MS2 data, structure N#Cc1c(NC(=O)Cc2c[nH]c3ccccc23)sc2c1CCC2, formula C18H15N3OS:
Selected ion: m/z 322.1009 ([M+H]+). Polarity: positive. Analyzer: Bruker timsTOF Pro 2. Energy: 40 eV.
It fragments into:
130.0656;100 (C9H8N+)
141.0572;47 (C10H7N+)
159.0664;34 (C10H9NO+)
163.0352;30
322.0978;25 (C18H16N3OS+)
CCS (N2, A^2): 198.5
